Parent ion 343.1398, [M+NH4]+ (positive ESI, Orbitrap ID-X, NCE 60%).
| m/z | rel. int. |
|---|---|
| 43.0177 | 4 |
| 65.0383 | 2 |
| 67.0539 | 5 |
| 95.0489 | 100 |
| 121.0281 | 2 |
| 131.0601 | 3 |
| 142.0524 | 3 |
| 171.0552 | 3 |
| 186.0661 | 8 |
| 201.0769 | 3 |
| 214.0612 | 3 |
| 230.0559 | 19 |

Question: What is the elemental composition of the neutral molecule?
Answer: C17H15N3O4
Question: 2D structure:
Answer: Cc1ccc(CC(=O)Nc2cccc(-n3ccc(C(=O)O)n3)c2)o1
